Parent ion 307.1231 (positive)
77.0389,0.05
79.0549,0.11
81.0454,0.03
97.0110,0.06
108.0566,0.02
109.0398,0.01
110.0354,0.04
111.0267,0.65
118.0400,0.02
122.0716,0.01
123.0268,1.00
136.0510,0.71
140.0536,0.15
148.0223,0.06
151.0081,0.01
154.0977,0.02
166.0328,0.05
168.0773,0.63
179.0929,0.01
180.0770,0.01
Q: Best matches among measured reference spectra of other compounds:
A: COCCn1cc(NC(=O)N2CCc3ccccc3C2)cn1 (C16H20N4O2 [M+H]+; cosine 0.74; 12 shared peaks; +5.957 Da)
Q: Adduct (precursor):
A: [M+H]+
Q: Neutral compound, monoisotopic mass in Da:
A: 306.1150
Q: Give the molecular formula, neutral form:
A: C14H18N4O2S
Q: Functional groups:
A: methoxy; urea; thiophene; pyrazole
Q: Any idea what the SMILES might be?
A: c1cc2c(s1)CCN(C(=O)Nc1ccn(CCOC)n1)C2
Q: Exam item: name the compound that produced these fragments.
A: N-[1-(2-methoxyethyl)-1H-pyrazol-3-yl]-4H,5H,6H,7H-thieno[3,2-c]pyridine-5-carboxamide
Q: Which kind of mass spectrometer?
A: Bruker timsTOF Pro 2
Q: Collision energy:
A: 40 eV
Q: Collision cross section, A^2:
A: 174.5
